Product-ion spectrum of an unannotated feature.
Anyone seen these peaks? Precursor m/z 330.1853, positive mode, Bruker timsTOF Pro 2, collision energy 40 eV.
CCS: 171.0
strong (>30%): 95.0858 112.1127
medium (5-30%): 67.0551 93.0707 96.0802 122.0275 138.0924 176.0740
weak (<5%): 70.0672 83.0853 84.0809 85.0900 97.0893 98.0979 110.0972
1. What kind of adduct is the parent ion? [M+H]+
2. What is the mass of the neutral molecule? 329.1773
3. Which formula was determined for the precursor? C15H28N3O3S+
4. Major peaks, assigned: 176.0740 C7H14NO2S+, 138.0924 C8H12NO+, 112.1127 C7H14N+, 95.0858 C7H11+, 67.0551 C5H7+
5. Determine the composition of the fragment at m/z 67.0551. C5H7+
6. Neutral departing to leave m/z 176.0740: C8H14N2O
7. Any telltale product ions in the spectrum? 84.0809 = tetrahydropyridinium (piperidine type)
8. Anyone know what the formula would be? C15H27N3O3S
9. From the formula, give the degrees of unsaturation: 4
10. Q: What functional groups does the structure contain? sulfonamide; urea; piperidine
11. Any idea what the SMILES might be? C=CC1CCN(C(=O)NCC2CCN(S(C)(=O)=O)CC2)CC1
